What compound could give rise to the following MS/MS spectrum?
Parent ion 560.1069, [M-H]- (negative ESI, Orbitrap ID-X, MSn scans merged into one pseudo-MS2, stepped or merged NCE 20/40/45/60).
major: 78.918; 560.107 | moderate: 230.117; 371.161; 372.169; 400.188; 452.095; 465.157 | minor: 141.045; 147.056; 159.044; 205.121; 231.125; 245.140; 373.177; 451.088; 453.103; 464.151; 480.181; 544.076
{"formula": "C23H28BrN7O3S", "smiles": "CNS(=O)(=O)c1ccccc1Nc1nc(Nc2ccc(N3CCN(C)CC3)cc2OC)ncc1Br", "name": "ALK inhibitor 1"}
